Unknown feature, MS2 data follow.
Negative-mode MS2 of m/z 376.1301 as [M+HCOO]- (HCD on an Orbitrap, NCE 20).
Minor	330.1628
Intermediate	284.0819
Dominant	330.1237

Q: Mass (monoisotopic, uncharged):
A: 331.1321
Q: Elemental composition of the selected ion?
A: C21H18N3O4-
Q: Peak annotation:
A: 330.1237 C20H16N3O2-, 284.0819 C18H10N3O-
Q: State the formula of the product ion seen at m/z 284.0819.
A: C18H10N3O-
Q: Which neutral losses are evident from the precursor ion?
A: CH2O2 (formic acid from the adduct) to 330.1237
Q: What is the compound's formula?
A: C20H17N3O2
Q: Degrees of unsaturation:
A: 14
Q: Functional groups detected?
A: carbamate, benzene ring, pyridine, indole
Q: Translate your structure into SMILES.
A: CCOC(=O)Nc1cccc(-c2nccc3c2[nH]c2ccccc23)c1
